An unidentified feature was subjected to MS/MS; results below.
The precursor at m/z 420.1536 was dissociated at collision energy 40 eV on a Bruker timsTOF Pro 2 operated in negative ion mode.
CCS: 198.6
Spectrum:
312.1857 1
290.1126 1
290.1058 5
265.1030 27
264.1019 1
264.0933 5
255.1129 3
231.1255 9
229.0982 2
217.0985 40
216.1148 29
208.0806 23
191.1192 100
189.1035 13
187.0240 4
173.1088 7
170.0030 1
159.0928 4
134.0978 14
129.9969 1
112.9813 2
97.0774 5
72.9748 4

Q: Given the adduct [M-H]-, what is the neutral mass? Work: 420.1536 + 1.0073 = 421.1609 Da.
Accurate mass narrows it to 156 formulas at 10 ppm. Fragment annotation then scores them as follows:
C19H27N5O2S2 +0.6 ppm, 98%
C15H23F3N7O2P +1.4 ppm, 99%
C17H29FN3O4PS +2.0 ppm, 99%
Fragments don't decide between C19H27N5O2S2 and C15H23F3N7O2P here. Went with C19H27N5O2S2 (+0.6 ppm, RDBE 9).
Peak-by-peak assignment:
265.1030 C13H17N2O2S-, loss of C6H9N3S
217.0985 C12H13N2O2-, loss of C7H13N3S2
191.1192 C11H15N2O-, loss of C8H11N3OS2
189.1035 C11H13N2O-, loss of C8H13N3OS2
134.0978 C9H12N-, loss of C10H14N4O2S2
Fragment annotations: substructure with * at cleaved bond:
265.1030 *SCC(=O)NCC(=O)Nc1c(C)cc(C)cc1C
217.0985 *C(=O)NCC(=O)Nc1c(C)cc(C)cc1C
191.1192 *NCC(=O)Nc1c(C)cc(C)cc1C
189.1035 *NCC(=O)Nc1c(C)cc(C)cc1C
Structure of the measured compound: 2-{[5-(tert-butylamino)-1,3,4-thiadiazol-2-yl]sulfanyl}-N-{[(2,4,6-trimethylphenyl)carbamoyl]methyl}acetamide, C19H27N5O2S2, Cc1cc(C)c(NC(=O)CNC(=O)CSc2nnc(NC(C)(C)C)s2)c(C)c1.
